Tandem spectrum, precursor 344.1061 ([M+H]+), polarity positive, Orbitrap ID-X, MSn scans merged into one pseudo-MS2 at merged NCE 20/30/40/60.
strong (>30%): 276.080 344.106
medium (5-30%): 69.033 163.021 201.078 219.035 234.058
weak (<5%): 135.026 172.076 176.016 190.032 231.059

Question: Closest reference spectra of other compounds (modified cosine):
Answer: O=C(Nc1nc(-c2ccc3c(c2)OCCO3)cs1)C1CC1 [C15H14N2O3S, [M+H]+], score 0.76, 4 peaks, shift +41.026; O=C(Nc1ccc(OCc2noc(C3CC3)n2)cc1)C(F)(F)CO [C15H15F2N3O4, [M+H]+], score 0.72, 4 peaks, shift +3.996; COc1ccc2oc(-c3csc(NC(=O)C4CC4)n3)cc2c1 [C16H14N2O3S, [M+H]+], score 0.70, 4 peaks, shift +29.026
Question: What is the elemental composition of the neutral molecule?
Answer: C17H17N3O3S
Question: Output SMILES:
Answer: Cc1sc(NC(=O)C2CC2)nc1-c1ccc2c(c1)N(C)C(=O)CO2
